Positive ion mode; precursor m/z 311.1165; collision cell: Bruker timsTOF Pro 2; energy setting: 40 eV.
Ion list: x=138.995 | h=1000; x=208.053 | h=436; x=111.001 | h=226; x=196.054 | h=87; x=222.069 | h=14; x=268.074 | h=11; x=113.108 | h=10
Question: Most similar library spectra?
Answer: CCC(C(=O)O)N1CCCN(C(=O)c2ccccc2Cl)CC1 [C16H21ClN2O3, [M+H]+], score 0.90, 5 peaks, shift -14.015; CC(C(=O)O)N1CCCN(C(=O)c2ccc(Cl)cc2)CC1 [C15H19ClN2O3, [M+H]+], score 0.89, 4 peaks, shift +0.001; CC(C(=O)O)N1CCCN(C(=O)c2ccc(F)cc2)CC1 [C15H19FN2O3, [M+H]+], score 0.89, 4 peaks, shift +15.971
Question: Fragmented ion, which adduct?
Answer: [M+H]+
Question: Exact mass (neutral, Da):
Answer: 310.1084
Question: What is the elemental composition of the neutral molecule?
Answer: C15H19ClN2O3
Question: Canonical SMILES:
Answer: O=C(O)CCN1CCCN(C(=O)c2cccc(Cl)c2)CC1
Question: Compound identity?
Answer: 3-[4-(3-chlorobenzoyl)-1,4-diazepan-1-yl]propanoic acid
